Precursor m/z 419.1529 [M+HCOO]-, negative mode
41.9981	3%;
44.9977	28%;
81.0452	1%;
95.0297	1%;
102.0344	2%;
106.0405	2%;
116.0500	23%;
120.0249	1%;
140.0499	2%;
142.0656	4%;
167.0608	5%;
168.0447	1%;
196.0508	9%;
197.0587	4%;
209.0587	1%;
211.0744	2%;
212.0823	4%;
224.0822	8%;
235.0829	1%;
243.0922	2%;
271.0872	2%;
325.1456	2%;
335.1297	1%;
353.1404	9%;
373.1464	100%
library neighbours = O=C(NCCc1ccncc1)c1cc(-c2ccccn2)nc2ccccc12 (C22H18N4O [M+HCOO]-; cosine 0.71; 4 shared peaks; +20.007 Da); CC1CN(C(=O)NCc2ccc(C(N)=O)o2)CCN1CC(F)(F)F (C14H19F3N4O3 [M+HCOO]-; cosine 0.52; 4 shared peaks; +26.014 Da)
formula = C22H19FN4O
fragments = 373.1464 C22H18FN4O-, 353.1404 C22H17N4O-, 224.0822 C13H10N3O-, 196.0508 C11H6N3O-, 116.0500 C8H6N-
diagnostic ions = 41.9981 = cyanate
smiles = Cn1ccnc1C(NC(=O)C1CC1c1ccc(C#N)cc1)c1ccccc1F
instrument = Orbitrap ID-X
collision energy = NCE 15/20/60 merged
